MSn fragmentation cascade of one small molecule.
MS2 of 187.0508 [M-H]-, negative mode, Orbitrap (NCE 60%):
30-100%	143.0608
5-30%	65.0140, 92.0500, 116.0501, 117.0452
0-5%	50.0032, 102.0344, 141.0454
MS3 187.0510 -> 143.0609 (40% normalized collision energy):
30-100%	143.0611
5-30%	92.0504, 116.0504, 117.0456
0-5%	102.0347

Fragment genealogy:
C10H7N2O2- -(CO2)-> C9H7N2-
Determine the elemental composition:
C10H8N2O2
Any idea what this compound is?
4-aminoquinoline-3-carboxylic Acid
Elucidated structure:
Nc1c(C(=O)O)cnc2ccccc12
